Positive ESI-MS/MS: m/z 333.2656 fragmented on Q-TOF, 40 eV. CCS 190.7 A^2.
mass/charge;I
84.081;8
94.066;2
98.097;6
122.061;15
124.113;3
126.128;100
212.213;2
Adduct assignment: [M+H]+
Which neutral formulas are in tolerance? C19H32N4O (+2.1 ppm), C18H37ClN2O (-3.4 ppm), C19H40S2 (+3.6 ppm), C16H36N4OS (-8.0 ppm); 8 CHNOPSFCl formulas within 10 ppm
Elemental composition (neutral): C19H32N4O
Precursor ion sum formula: C19H33N4O+
Formula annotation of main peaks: 126.128 C8H16N+, 124.113 C8H14N+, 122.061 C7H8NO+, 98.097 C6H12N+, 84.081 C5H10N+
Structure, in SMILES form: CCCN1CCC(N2CCN(Cc3nc(C)ccc3O)CC2)CC1
